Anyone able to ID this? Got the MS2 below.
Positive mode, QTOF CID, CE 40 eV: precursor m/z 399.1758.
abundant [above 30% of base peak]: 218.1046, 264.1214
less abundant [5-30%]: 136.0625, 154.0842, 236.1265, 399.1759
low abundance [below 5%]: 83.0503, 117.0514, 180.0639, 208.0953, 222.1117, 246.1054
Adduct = [M+H]+
Precursor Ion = C17H22F3N6O2+
Formula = C17H21F3N6O2
Groups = amide; aniline nitrogen; imidazole; pyrimidine; trifluoromethyl
Smiles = CC1(CC(F)(F)F)CN(C(=O)C2CCC(Cn3cnc4c(N)ncnc43)O2)C1
